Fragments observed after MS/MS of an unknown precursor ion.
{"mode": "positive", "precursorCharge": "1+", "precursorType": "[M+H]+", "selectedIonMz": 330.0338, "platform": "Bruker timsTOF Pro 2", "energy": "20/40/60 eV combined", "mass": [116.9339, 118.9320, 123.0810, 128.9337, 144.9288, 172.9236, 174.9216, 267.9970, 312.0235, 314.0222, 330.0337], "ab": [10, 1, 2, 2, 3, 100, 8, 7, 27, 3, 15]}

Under [M+H]+, neutral M equals 330.0338 - 1.0073 = 329.0265 Da.
Elemental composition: C13H16BrNO4, +0.8 ppm, RDBE 6.
Annotated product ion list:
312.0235 C13H15BrNO3+, loss of water (H2O)
267.9970 C11H11BrNO2+, loss of C2H6O2
172.9236 C5H2BrO2+, loss of C8H15NO2
144.9288 C4H2BrO+, loss of C9H15NO3
116.9339 C3H2Br+, loss of C10H15NO4
Portions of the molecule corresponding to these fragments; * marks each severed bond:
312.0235 *C(=O)CC1CCCN(C(=O)c2occc2Br)CC1
267.9970 *C1CCCN(C(=O)c2occc2Br)CC1
172.9236 *C(=O)c1occc1Br
144.9288 *c1occc1Br
Formula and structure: C13H16BrNO4; O=C(O)CC1CCCN(C(=O)c2occc2Br)CC1
